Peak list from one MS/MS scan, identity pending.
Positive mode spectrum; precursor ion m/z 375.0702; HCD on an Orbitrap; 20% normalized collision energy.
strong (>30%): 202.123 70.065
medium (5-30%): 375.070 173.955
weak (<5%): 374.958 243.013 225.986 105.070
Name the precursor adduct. [M+H]+
So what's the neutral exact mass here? 374.0630
Suggest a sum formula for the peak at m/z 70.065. C4H8N+
Indicative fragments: 70.065 = pyrrolinium (proline/pyrrolidine immonium)
Elemental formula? C18H19BrN2O2
Which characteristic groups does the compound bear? amide; benzene ring; pyridine; pyrrolidine; aryl bromide
2D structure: Cc1cccc(CC(=O)N2CCC(Oc3ncccc3Br)C2)c1
